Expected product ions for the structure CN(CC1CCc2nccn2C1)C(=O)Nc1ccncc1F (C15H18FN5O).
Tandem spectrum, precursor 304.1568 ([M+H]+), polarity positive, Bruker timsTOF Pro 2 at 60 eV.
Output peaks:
m/z: 78.034; 80.050; 81.044; 82.052; 83.060; 84.081; 91.028; 95.060; 106.053; 107.061; 113.051; 119.061; 120.068; 121.076; 123.092; 125.050; 133.076; 135.092; 139.030; 166.134
I(rel): 42; 29; 338; 155; 65; 94; 44; 189; 108; 151; 64; 374; 206; 747; 201; 53; 257; 410; 999; 175
annotation: C5H4N+; C5H6N+; C4H5N2+; C4H6N2+; C4H7N2+; C5H10N+; C5H3N2+; C5H7N2+; -; C6H7N2+; C5H6FN2+; C7H7N2+; -; C7H9N2+; C7H11N2+; -; C8H9N2+; C8H11N2+; C6H4FN2O+; C9H16N3+
